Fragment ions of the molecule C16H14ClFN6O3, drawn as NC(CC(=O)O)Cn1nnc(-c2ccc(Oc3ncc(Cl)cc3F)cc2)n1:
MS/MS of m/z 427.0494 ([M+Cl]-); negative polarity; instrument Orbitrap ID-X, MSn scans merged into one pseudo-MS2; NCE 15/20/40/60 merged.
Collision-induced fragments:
145.981[100%], 262.018[3%], 290.024[50%], 391.071[4%].
